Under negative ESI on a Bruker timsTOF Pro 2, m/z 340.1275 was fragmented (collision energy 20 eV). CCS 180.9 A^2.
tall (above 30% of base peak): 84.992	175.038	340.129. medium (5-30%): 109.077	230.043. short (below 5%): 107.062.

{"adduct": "[M-H]-", "neutral_mass": "341.1351", "candidate_formulas": "C16H18F3N3O2 (-1.0 ppm), C11H24N3O7P (-1.2 ppm), C13H27NO5S2 (+5.0 ppm), C16H24ClN3OS (+5.6 ppm); 53 CHNOPSFCl formulas within 10 ppm", "formula": "C16H18F3N3O2", "fragments": "230.043 C10H7F3NO2-, 175.038 C8H6F3O-, 109.077 C6H9N2-, 84.992 CF3O-", "smiles": "N#CC1CCN(C(=O)NCCc2ccc(OC(F)(F)F)cc2)CC1"}
